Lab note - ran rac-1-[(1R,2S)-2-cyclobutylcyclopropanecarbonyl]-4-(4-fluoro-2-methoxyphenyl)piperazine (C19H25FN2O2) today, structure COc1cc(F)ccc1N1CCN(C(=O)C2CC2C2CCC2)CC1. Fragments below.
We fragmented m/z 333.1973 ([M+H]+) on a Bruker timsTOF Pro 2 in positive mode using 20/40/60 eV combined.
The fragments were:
95.0862 77
123.0813 49
138.0361 68
168.0832 140
209.1098 56
211.1252 837
290.1560 110
333.1976 999
Collision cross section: 186.5
